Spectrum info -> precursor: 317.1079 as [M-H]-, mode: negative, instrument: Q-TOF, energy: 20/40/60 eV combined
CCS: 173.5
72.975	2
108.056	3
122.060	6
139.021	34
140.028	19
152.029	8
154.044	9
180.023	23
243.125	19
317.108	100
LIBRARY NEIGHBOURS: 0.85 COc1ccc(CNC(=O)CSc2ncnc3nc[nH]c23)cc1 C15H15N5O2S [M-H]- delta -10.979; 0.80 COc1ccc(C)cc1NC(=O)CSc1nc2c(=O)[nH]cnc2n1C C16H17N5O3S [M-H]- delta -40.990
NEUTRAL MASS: 318.1150
CANDIDATE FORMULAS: C15H18N4O2S (+0.4 ppm), C10H21F3N4S2 (-2.5 ppm), C15H23FO2S2 (+8.9 ppm); 58 CHNOPSFCl formulas within 10 ppm
FORMULA: C15H18N4O2S
PRECURSOR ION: C15H17N4O2S-
FRAGMENTS: 180.023 C7H6N3OS-; 154.044 C6H8N3S-; 152.029 C6H6N3S-; 140.028 C5H6N3S-; 122.060 C7H8NO-
GROUPS: amide, methoxy, thioether, benzene ring
SMILES: COc1cccc(CNC(=O)CSc2nnc(C3CC3)[nH]2)c1
